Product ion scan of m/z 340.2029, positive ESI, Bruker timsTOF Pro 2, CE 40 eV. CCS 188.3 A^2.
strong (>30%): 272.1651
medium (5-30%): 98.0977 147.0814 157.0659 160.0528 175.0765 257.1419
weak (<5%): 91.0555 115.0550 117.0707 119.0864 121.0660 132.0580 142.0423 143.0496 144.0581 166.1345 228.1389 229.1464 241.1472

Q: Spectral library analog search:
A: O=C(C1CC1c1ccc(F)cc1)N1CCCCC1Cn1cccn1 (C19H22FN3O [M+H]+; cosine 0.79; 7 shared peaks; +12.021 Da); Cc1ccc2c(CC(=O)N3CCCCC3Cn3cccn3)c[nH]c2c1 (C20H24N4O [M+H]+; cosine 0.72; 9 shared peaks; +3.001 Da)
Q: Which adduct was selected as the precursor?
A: [M+H]+
Q: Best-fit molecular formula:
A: C20H25N3O2
Q: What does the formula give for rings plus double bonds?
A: 10
Q: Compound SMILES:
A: COc1ccc(C2CC2C(=O)N2CCCCC2Cn2cccn2)cc1
